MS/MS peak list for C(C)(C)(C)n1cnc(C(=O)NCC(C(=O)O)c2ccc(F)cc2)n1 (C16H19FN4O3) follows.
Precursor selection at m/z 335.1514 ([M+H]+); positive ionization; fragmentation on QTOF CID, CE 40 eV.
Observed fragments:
# strong [>30%]
96.0203 / 121.0459 / 138.0723 / 215.0740 / 233.0845
# medium [5-30%]
70.0413 / 125.0464 / 136.0568 / 164.0516 / 190.0786 / 216.0686
# weak [<5%]
101.0394 / 113.0467 / 118.0665 / 137.0642 / 149.0407 / 160.0567
